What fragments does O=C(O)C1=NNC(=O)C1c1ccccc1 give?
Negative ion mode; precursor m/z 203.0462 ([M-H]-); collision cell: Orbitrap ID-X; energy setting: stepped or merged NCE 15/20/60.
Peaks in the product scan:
41.9981:52[CNO-] 115.0422:6[C8H5N-] 116.0500:100[C8H6N-] 117.0340:13[C8H5O-] 159.0557:11[C9H7N2O-] 203.0454:13[C10H7N2O3-]
